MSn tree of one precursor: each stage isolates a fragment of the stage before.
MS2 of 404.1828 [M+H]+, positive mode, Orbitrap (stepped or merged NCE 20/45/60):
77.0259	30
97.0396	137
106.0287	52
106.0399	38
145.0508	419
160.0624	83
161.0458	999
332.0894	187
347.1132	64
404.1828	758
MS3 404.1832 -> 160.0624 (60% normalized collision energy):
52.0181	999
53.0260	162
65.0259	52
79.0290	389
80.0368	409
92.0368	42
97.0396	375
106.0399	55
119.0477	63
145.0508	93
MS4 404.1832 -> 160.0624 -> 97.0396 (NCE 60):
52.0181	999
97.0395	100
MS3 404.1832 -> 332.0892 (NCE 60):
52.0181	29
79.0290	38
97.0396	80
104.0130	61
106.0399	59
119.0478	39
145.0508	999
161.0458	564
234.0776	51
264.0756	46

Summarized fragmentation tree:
C21H22N7O2+ -(C14H16N2O2)-> C7H6N5+
C21H22N7O2+ -(C5H12)-> C16H10N7O2+
formula: C21H21N7O2
smiles: c1(-c2noc(-c3cc(CC)nc4onc(CC(C)(C)C)c34)n2)cnc2cnccn12
